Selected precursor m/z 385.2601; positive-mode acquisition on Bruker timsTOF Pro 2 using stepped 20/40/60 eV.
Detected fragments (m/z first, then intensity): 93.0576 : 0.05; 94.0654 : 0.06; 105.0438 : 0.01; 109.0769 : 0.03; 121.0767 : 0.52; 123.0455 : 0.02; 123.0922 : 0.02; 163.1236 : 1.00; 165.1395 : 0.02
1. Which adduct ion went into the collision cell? [M+H]+
2. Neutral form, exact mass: 384.2525
3. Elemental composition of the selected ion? C22H33N4O2+
4. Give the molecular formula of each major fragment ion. 163.1236 C10H15N2+, 121.0767 C7H9N2+, 94.0654 C6H8N+
5. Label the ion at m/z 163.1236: C10H15N2+
6. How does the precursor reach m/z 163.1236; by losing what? C12H18N2O2
7. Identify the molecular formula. C22H32N4O2
8. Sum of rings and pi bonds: 9
9. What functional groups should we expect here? amide, tertiary amine, aniline nitrogen, pyridine, piperidine, furan
10. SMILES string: Cc1cc(C(=O)NC2CCN(Cc3ccc(N(C)C(C)C)nc3)CC2)c(C)o1
